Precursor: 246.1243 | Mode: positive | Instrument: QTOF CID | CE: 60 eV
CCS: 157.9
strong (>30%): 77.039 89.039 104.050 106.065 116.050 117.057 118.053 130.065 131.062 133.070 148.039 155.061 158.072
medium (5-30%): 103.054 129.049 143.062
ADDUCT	[M+H]+
NEUTRAL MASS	245.1164
PRECURSOR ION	C13H16N3O2+
NEUTRAL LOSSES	C4H8O2 (C4H8O2) to 158.072
FORMULA	C13H15N3O2
GROUPS	benzene ring, pyrazole
SMILES	CCc1[nH]n(C)c(=N)c1-c1ccc2c(c1)OCO2
NAME	4-(1,3-dioxaindan-5-yl)-5-ethyl-2-methyl-2,3-dihydro-1H-pyrazol-3-imine
